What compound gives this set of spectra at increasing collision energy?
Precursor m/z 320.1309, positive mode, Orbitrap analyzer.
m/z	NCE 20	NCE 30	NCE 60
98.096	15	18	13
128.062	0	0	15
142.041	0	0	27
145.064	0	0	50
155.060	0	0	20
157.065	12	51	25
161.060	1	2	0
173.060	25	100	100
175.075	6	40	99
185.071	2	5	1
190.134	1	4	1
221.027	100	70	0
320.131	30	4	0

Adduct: [M+H]+
Fragments: 221.027 C11H9O3S+, 157.065 C11H9O+, 145.064 C10H9O+, 142.041 C10H6O+, 128.062 C10H8+, 98.096 C6H12N+
Formula: C17H21NO3S
Smiles: COc1ccc(S(=O)(=O)N2CCCC(C)C2)c2ccccc12
